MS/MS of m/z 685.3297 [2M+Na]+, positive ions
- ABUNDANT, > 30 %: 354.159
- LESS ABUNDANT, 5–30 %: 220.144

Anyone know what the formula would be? C18H22FN3O2
What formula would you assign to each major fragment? 354.159 C18H22FN3NaO2+; 220.144 C12H18N3O+
Inferred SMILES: Cn1cc(C2CCCN2C(=O)CCCOc2ccccc2F)cn1
Which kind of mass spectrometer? Bruker timsTOF Pro 2
CE: stepped 20/40/60 eV
Collision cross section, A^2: 252.3
